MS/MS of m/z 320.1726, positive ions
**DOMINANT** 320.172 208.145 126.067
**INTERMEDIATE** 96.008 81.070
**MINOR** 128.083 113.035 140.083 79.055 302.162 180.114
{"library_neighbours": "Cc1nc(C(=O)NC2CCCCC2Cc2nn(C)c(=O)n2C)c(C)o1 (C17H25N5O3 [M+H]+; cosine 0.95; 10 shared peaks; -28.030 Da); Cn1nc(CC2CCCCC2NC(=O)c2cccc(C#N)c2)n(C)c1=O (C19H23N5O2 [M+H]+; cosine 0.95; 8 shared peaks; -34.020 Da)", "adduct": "[M+H]+", "neutral_mass": "319.1644", "formula": "C15H21N5O3", "fragments": "208.145 C11H18N3O+; 128.083 C5H10N3O+; 126.067 C5H8N3O+; 96.008 C4H2NO2+; 81.070 C6H9+", "smiles": "Cn1nc(CC2CCCCC2NC(=O)c2cocn2)n(C)c1=O", "instrument": "Bruker timsTOF Pro 2", "collision_energy": "stepped 20/40/60 eV", "ccs": "174.9"}
